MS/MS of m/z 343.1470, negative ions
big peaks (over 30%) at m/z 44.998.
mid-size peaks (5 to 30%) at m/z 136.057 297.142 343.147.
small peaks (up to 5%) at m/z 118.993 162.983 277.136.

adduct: [M+HCOO]-
candidate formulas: C9H22N4O7 (-0.2 ppm), C15H20F2N2O2 (-1.6 ppm), C16H24FO2P (-3.3 ppm); 14 CHNOPSFCl formulas within 5 ppm
formula: C15H20F2N2O2
precursor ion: C16H21F2N2O4-
fragments: 297.142 C15H19F2N2O2-, 136.057 C8H7FN-
neutral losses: CH2O2 (formic acid from the adduct) to 297.142
smiles: CC1(C)OCCC1NC(=O)NCc1ccc(C(F)F)cc1
instrument: Orbitrap ID-X, MSn scans merged into one pseudo-MS2
collision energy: NCE 15/20/40/60 merged
